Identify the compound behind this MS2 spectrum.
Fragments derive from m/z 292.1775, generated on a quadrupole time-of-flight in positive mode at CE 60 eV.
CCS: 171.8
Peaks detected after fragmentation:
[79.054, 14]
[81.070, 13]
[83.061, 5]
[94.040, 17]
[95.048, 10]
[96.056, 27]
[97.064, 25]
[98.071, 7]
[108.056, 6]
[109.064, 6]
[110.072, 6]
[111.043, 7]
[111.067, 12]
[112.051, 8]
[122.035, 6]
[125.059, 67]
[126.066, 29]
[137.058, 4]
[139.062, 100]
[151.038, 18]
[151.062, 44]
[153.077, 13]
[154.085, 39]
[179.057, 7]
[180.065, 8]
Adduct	[M+H]+
Neutral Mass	291.1695
Precursor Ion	C14H22N5O2+
Formula	C14H21N5O2
Rdbe	7
Smiles	COc1ncnc(N(C)C)c1NC(=O)NC1CC=CCC1
